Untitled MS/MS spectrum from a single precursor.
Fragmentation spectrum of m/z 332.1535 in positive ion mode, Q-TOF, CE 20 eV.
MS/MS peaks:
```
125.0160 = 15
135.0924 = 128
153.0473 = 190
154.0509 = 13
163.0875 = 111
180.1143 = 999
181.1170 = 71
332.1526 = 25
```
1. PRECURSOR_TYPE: [M+H]+
2. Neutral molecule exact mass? 331.1451
3. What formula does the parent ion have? C18H23ClN3O+
4. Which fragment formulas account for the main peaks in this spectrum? 153.0473 C9H10Cl+, 135.0924 C8H11N2+
5. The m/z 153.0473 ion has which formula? C9H10Cl+
6. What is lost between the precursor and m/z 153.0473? C9H13N3O
7. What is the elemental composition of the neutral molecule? C18H22ClN3O
8. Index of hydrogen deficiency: 9
9. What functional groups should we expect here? amide, benzene ring, pyrazole, aryl chloride
10. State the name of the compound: N-[2-(3-chlorophenyl)propan-2-yl]-2-(4,5,6,7-tetrahydro-1H-indazol-3-yl)acetamide
11. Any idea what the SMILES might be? CC(C)(NC(=O)Cc1n[nH]c2c1CCCC2)c1cccc(Cl)c1
